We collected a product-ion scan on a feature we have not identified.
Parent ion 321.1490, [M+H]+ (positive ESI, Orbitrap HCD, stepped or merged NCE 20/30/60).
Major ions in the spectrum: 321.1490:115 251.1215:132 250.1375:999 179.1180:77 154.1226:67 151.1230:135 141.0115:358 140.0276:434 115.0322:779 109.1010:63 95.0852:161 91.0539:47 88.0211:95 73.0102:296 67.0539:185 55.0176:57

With [M+H]+ as the ion type, we get M = 321.1490 - 1.0073 = 320.1417.
Of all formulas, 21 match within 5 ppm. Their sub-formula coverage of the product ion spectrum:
C13H22ClFN4O2 +0.6 ppm, 70%
C14H20N6OS -0.6 ppm, 100%
C9H20F4N6S +3.4 ppm, 66%
C11H21FN6O2S -4.2 ppm, 100%
Coverage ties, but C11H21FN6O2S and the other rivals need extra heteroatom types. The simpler C14H20N6OS is right (-0.6 ppm; RDBE 8).
Fragment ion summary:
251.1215 C13H19N2OS+, loss of CH2N4
154.1226 C9H16NO+, loss of C5H5N5S
141.0115 C5H5N2OS+, loss of C9H16N4
115.0322 C4H7N2S+, loss of C10H14N4O
109.1010 C8H13+, loss of C6H8N6OS
95.0852 C7H11+, loss of C7H10N6OS
67.0539 C5H7+, loss of C9H14N6OS
Annotated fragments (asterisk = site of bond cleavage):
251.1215 *CC1(CC(=O)Nc2ncc(C)s2)CCCCC1
154.1226 *CC1(CC(=O)N*)CCCCC1
141.0115 *C(=O)Nc1ncc(C)s1
115.0322 *Nc1ncc(C)s1
Answer: C14H20N6OS, Cc1cnc(NC(=O)CC2(Cn3cnnn3)CCCCC2)s1
